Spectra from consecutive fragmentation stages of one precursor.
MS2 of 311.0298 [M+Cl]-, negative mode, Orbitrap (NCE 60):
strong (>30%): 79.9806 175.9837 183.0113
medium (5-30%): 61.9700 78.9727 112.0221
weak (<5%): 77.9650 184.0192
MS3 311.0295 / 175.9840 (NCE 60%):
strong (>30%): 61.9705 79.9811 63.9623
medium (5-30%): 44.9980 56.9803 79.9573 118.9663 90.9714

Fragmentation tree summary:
C10H16ClN2O3S2-, minus C5H10ClNO gives C5H6NO2S2-
Which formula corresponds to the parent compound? C10H16N2O3S2. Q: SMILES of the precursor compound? NS(=O)(=O)c1cc(C(=O)NC(C)CC)sc1C.
